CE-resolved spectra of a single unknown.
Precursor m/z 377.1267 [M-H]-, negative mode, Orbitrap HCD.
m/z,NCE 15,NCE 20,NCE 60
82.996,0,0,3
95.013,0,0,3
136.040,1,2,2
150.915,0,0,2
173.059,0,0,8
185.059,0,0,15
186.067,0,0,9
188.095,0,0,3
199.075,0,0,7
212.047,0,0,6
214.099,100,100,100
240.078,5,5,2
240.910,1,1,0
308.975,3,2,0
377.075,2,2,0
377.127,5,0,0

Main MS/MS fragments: 214.099 C12H12N3O-, 185.059 C10H7N3O-
What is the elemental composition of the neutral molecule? C20H18N4O4
Molecular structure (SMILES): O=C(Nc1ccc2c(c1)OCO2)Nc1ccc2nc3n(c(=O)c2c1)CCCC3
Q: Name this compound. 3-(2H-1,3-BENZODIOXOL-5-YL)-1-{11-OXO-6H,7H,8H,9H,11H-PYRIDO[2,1-B]QUINAZOLIN-2-YL}UREA
